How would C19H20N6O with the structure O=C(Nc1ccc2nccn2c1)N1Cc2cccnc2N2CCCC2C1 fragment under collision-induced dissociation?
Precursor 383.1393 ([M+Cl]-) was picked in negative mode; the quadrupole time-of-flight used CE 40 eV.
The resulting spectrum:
Abundant [over 30%] | 158.036 [C8H4N3O-]
Less abundant [5 to 30%] | 347.162 [C19H19N6O-] 188.119 [C11H14N3-] 132.057 [C7H6N3-] 186.104 [C11H12N3-]
Ion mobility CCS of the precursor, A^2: 270.4
